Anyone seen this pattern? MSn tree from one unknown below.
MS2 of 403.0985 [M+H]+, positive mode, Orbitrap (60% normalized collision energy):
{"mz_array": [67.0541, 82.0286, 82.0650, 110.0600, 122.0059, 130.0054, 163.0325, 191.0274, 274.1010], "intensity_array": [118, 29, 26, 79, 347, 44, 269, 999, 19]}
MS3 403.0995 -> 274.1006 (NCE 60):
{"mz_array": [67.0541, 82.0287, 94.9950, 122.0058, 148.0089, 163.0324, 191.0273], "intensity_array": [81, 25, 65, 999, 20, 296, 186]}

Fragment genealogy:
C19H20ClN4O2S+ -(C5H4ClNO)-> C14H16N3OS+
1. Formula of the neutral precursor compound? C19H19ClN4O2S
2. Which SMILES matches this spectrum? Cn1nc(-c2cccs2)cc1C(=O)N1CCCC(Oc2ccncc2Cl)C1
